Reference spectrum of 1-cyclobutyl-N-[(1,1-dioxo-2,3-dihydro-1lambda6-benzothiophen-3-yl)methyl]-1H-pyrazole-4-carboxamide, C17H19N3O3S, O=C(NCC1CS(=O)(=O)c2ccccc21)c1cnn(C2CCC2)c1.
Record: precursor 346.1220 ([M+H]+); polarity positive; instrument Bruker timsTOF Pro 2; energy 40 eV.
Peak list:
# peak_mz  norm. int.
149.0716  100
95.0249  70
198.0589  10
181.0333  4
117.0707  2
CCS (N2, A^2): 249.8
